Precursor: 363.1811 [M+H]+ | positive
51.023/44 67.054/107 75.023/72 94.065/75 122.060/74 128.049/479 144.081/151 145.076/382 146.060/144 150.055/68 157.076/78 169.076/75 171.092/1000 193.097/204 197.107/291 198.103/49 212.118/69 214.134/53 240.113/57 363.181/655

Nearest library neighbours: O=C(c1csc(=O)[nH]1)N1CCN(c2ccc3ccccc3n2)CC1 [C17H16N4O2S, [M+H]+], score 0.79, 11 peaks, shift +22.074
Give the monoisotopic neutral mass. 362.1743
Candidate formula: C21H22N4O2
Can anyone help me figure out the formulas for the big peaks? 171.092 C11H11N2+; 145.076 C9H9N2+; 128.049 C9H6N+
Which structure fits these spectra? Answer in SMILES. O=C(c1onc2c1CCCC2)N1CCN(c2ccc3ccccc3n2)CC1
MS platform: Orbitrap ID-X, MSn scans merged into one pseudo-MS2
Energy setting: merged NCE 20/40/45/60
